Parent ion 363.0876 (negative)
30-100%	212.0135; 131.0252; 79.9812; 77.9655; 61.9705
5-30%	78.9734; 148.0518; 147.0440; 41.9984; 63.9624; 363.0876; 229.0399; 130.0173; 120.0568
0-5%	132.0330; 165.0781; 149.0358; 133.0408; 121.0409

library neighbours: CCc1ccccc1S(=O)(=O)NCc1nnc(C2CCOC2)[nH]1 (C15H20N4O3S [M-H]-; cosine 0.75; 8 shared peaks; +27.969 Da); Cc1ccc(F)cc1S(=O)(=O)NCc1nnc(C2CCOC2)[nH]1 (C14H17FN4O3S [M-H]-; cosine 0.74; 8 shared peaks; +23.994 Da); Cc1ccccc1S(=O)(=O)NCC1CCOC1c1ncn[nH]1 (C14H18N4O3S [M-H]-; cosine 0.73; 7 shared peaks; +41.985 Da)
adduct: [M-H]-
formula: C14H16N6O4S
fragments: 212.0135 C7H6N3O3S-, 131.0252 C7H3N2O-, 79.9812 H2NO2S-
diagnostic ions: 41.9984 = cyanate
name: 2-oxo-N-{[5-(oxolan-2-yl)-4H-1,2,4-triazol-3-yl]methyl}-2,3-dihydro-1H-1,3-benzodiazole-5-sulfonamide
smiles: N(Cc1nc(C2CCCO2)n[nH]1)S(=O)(=O)c1ccc2[nH]c(=O)[nH]c2c1
instrument: Orbitrap ID-X, MSn scans merged into one pseudo-MS2
collision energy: merged NCE 20/30/40/60
